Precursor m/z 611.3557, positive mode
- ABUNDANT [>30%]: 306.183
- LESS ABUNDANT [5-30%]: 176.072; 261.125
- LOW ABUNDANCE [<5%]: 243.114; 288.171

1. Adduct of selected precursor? [2M+H]+
2. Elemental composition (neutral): C16H23N3O3
3. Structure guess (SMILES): CN(C)C(=O)c1cccc(C(=O)N2CC(O)C(N(C)C)C2)c1
4. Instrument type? Bruker timsTOF Pro 2
5. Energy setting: 40 eV
6. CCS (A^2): 237.2
